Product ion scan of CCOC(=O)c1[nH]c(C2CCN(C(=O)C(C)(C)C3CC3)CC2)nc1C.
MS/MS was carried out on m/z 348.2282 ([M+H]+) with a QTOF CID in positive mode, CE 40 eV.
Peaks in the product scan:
strong (>30%): 192.114 [C10H14N3O+] 218.093 [C11H12N3O2+]
medium (5-30%): 83.086 [C6H11+] 147.092 [C9H11N2+] 164.083 175.088 [C10H11N2O+] 190.099 [C10H12N3O+] 302.187 [C17H24N3O2+]
weak (<5%): 220.109 [C11H14N3O2+] 236.103 [C11H14N3O3+] 238.156 [C12H20N3O2+] 274.192 [C16H24N3O+]
CCS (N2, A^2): 185.9
